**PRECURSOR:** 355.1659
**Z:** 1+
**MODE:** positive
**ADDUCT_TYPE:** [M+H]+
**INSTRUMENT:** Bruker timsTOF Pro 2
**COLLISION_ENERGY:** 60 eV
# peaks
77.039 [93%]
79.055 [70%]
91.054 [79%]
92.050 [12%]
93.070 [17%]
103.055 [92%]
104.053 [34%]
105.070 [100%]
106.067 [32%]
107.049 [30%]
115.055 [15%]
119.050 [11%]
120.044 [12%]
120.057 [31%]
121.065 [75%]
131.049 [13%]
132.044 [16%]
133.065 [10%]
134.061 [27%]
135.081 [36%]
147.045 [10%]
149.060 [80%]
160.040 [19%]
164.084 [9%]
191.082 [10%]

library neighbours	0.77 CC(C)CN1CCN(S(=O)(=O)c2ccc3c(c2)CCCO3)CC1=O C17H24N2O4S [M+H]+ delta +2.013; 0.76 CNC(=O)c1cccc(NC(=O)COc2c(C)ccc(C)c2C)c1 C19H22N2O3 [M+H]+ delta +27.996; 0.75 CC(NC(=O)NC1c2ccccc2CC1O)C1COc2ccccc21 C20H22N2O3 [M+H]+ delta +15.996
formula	C20H22N2O4
diagnostic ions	91.054 = benzyl/tropylium; 77.039 = phenyl
smiles	C=CCc1cc(OC)ccc1OCC(=O)Nc1cccc(C(=O)NC)c1
